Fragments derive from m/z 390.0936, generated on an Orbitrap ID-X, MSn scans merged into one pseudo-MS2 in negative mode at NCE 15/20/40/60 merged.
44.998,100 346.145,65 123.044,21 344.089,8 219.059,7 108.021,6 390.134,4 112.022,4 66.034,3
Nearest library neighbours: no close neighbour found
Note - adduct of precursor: [M+HCOO]-
Composition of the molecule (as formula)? C17H19N3OS2
Identify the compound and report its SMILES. Cc1csc(CCNC(=O)CC(c2ccsc2)n2cccc2)n1
Give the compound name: EiM08-39271
